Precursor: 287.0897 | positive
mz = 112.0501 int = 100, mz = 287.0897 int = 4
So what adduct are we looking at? [M+H]+. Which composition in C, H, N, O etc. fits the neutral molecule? C9H11FN6O4. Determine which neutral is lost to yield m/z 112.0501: C5H6FN3O3. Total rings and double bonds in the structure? 7. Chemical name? Azvudine. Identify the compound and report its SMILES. [N-]=[N+]=NC1(CO)OC(n2ccc(N)nc2=O)C(F)C1O. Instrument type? Orbitrap ID-X. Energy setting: 15% (normalized).
